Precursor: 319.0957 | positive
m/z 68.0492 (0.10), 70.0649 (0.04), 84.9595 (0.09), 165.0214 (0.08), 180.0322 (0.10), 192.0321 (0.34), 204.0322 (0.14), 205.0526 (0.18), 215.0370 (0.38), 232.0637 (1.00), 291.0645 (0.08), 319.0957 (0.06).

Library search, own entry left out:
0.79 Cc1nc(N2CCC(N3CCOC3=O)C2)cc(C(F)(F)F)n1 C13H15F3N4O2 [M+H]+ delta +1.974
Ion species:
[M+H]+
Formula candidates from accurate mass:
C15H15ClN4O2 (+0.2 ppm), C8H14F4N6OS (-0.5 ppm), C8H15ClN10S (-1.9 ppm); 36 CHNOPSFCl formulas within 5 ppm
Proposed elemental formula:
C15H15ClN4O2
Fragmentation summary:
232.0637 C12H11ClN3+, 215.0370 C12H8ClN2+, 205.0526 C11H10ClN2+, 204.0322 C10H7ClN3+, 192.0321 C9H7ClN3+
Substructure-indicative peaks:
70.0649 = pyrrolinium (proline/pyrrolidine immonium)
Elucidated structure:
O=C1OCCN1C1CCN(c2ncnc3ccc(Cl)cc23)C1
Instrument:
Orbitrap ID-X
Collision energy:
60% (normalized)
